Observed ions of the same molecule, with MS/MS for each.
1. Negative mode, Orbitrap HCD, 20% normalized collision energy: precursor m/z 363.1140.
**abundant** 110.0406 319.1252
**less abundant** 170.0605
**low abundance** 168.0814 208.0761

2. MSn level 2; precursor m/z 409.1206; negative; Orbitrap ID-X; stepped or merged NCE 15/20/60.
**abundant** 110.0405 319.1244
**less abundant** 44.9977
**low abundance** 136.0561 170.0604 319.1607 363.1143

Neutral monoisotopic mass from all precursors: 364.1213 from 363.1140 as [M-H]-; 364.1224 from 409.1206 as [M+HCOO]-.
{"formula": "C21H17FN2O3", "fragments": "from the [M+HCOO]- precursor, 319.1244 C20H16FN2O-, 110.0405 C6H5FN-, 44.9977 CHO2-", "smiles": "O=C(NCC1CN(c2ccc(F)cc2)C(=O)O1)c1cccc2ccccc12"}
